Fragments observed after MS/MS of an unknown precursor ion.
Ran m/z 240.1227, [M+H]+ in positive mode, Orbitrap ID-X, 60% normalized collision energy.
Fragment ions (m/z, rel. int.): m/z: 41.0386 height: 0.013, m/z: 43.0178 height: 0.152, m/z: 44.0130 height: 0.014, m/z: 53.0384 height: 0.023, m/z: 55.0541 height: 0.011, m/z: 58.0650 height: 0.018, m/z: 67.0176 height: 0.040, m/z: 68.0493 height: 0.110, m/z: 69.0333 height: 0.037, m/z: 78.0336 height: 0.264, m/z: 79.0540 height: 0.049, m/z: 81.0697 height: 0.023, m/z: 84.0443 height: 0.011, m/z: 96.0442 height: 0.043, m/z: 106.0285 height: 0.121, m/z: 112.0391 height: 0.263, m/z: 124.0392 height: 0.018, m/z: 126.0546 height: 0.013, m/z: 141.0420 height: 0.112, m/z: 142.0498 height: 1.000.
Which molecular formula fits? C12H17NO4
Molecule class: Hydropyridines
From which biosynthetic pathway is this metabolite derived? Alkaloids > Nicotinic acid alkaloids > Pyridine alkaloids
What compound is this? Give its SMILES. Cc1cc2c(c(=O)[nH]1)OC(C(O)CC(C)C)O2
Record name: Dihydroisoflavipucine
